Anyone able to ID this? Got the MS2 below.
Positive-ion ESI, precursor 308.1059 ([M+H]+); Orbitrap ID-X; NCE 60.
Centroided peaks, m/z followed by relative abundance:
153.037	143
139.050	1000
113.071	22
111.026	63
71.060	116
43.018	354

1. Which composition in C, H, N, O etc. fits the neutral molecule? C14H17N3O3S
2. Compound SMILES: COc1nn(C)cc1C(=O)NCCc1ccc(C(C)=O)s1
